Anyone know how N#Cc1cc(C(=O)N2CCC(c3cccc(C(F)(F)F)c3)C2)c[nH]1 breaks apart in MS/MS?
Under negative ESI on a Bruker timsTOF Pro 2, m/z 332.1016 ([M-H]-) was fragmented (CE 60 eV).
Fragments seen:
{"peakList": [[90.0218, 100], [91.0294, 43], [104.0372, 3], [105.0221, 3], [116.0260, 45], [118.0176, 18], [119.0254, 5], [130.0412, 17]]}
Ion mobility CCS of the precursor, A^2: 180.7
